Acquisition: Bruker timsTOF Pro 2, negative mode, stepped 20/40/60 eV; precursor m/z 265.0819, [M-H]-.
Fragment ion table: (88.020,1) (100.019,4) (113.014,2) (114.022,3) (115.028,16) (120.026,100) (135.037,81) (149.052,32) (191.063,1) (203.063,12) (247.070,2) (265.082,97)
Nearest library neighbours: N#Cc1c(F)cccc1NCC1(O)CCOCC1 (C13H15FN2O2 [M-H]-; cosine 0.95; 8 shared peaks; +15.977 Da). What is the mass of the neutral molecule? 266.0889. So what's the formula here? C13H15FN2OS. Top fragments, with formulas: 203.063 C11H8FN2O-, 149.052 C8H6FN2-, 135.037 C7H4FN2-, 120.026 C7H3FN-, 100.019 C7H2N-. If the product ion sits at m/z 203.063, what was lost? C2H6S. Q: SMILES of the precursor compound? N#Cc1c(F)cccc1NCC1(O)CCSCC1.
